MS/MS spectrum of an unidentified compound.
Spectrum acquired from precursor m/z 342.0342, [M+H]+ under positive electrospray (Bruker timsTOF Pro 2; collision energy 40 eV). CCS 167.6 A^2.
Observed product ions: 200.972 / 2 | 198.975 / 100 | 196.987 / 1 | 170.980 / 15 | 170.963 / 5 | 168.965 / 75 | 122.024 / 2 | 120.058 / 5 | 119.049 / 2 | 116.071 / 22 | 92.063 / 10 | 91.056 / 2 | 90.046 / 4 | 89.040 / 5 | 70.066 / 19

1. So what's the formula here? C14H16BrNO4
2. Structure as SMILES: C1CC(C(=O)O)N(C(=O)Cc2cc(Br)ccc2OC)C1
